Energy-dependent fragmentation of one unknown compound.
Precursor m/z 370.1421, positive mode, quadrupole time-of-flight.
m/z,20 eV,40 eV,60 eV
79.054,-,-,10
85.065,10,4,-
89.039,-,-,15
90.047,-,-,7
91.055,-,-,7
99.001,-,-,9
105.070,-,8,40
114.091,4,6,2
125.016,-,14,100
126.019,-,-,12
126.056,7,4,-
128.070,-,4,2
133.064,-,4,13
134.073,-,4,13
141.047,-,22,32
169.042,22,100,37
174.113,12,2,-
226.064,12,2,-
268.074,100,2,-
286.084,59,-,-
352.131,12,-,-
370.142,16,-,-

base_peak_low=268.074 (C13H15ClNO3+); base_peak_high=125.016 (C7H6Cl+)
Question: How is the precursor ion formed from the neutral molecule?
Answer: [M+H]+
Question: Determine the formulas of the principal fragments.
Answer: 352.131 C18H23ClNO4+; 286.084 C13H17ClNO4+; 268.074 C13H15ClNO3+; 226.064 C11H13ClNO2+; 174.113 C8H16NO3+; 169.042 C9H10ClO+; 141.047 C8H10Cl+; 133.064 C9H9O+
Question: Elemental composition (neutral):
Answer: C18H24ClNO5
Question: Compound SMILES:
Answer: Cc1cc(OC(C)C(=O)N(CCC(=O)O)C2CCOCC2)ccc1Cl
